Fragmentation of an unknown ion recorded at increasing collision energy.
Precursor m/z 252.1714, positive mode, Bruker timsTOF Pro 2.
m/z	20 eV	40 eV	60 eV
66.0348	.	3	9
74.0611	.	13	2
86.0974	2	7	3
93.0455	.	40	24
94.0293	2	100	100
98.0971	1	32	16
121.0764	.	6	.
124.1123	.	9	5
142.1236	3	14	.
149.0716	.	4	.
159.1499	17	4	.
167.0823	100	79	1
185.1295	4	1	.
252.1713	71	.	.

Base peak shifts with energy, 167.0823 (C8H11N2O2+) first, then 94.0293 (C5H4NO+) at the top of the ramp.
ADDUCT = [M+H]+
FRAGMENTS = 167.0823 C8H11N2O2+, 159.1499 C8H19N2O+, 142.1236 C8H16NO+, 98.0971 C6H12N+, 94.0293 C5H4NO+, 93.0455 C5H5N2+, 74.0611 C3H8NO+
FORMULA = C13H21N3O2
NAME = N-[1-hydroxy-3-(piperidin-1-yl)propan-2-yl]-1H-pyrrole-2-carboxamide
SMILES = O=C(NC(CO)CN1CCCCC1)c1ccc[nH]1
